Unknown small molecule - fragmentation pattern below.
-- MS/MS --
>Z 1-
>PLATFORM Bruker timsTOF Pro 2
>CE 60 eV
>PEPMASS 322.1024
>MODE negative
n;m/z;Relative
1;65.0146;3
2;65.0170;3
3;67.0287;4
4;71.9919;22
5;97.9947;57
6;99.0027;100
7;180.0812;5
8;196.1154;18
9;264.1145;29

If [M-H]- is correct, the neutral compound is 322.1024 + 1.0073 = 323.1097 Da.
A 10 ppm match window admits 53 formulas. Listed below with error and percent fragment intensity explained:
C10H19ClFN7S +0.5 ppm, 100%
C18H17N3OS +1.4 ppm, 100%
C10H21N5O3S2 +3.4 ppm, 100%
C8H18FN9S2 -4.3 ppm, 100%
C11H14FN9S +6.1 ppm, 100%
Equally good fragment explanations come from C18H17N3OS and C10H21N5O3S2. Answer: C18H17N3OS, with +1.4 ppm error and RDBE 12.
Formulas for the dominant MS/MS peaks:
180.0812 C13H10N-, loss of C5H6N2OS
99.0027 C3H3N2S-, loss of C15H13NO
97.9947 C3H2N2S-, loss of C15H14NO
Explained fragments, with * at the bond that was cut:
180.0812 *c1c2c(nc3ccccc13)CCC(*)C2
99.0027 *Nc1nccs1
97.9947 *Nc1nccs1
Everything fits 2-methyl-N-(1,3-thiazol-2-yl)-1,2,3,4-tetrahydroacridine-9-carboxamide, C18H17N3OS, SMILES CC1CCc2nc3ccccc3c(C(=O)Nc3nccs3)c2C1.
